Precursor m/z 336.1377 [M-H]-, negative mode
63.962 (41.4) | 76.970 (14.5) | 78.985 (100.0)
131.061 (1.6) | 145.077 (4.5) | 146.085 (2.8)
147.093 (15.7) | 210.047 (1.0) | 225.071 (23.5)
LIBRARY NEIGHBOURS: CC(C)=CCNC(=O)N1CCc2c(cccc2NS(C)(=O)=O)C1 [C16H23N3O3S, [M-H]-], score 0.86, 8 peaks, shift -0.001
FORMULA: C16H23N3O3S
SMILES: CS(=O)(=O)Nc1cccc2c1CCN(C(=O)NCC1CCC1)C2
INSTRUMENT: Orbitrap ID-X
COLLISION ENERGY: 60% (normalized)
